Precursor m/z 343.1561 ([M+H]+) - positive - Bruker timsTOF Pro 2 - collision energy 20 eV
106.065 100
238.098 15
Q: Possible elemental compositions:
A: C21H18N4O (+2.2 ppm), C19H28Cl2O (-8.5 ppm), C14H25ClF2N2O3 (-9.8 ppm); 53 CHNOPSFCl formulas within 10 ppm
Q: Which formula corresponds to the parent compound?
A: C21H18N4O
Q: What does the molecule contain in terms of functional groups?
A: amide; benzene ring; pyridine; pyrazole
Q: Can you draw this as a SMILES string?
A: O=C(Nc1ccn(CCc2ccncc2)n1)c1cccc2ccccc12
